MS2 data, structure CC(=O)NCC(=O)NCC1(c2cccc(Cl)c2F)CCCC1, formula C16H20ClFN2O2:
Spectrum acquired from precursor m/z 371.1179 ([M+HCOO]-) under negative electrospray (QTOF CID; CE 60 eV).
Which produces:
strong (>30%): 98.0251 206.0741
medium (5-30%): 141.0705 161.0771
weak (<5%): 142.0674
